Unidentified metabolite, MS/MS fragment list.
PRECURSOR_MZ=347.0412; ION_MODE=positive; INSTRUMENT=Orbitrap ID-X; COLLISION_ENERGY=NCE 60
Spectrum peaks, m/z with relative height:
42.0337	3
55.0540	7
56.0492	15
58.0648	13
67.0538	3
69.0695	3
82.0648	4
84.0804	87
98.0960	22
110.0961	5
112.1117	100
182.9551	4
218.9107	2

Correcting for [M+H]+, the parent compound comes out at 347.0412 - 1.0073 = 346.0339 Da.
Allowing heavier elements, C13H19BrN2O2S fits at -3.3 ppm (RDBE 5).
Diagnostic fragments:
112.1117 C7H14N+, loss of C6H6BrNO2S
98.0960 C6H12N+, loss of C7H8BrNO2S
84.0804 C5H10N+, loss of C8H10BrNO2S
58.0648 C3H8N+, loss of C10H12BrNO2S
56.0492 C3H6N+, loss of C10H14BrNO2S
It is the C13H19BrN2O2S compound drawn as CCN1CCCC1CNS(=O)(=O)c1ccc(Br)cc1.
